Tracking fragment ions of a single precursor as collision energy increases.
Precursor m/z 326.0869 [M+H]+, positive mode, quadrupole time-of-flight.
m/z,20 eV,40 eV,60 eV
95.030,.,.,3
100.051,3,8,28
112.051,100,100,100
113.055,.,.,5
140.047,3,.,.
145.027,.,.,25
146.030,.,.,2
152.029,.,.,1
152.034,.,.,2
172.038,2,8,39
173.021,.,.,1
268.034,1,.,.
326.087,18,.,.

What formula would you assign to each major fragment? 145.027 C7H4F3+; 100.051 C3H6N3O+. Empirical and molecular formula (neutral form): C13H10F3N5O2. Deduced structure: c1(Cn2ncn(C)c2=O)nc(-c2cccc(C(F)(F)F)c2)no1.
